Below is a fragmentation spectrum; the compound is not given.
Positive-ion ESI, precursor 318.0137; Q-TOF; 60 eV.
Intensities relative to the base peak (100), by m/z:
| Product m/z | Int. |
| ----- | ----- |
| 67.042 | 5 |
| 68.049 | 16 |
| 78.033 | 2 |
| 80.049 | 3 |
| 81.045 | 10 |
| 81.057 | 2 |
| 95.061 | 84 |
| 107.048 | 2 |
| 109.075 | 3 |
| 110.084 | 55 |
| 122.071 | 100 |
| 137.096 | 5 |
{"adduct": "[M+H]+", "formula": "C11H12ClN3O2S2", "smiles": "CN(C)c1ccc(NS(=O)(=O)c2ccc(Cl)s2)cn1"}
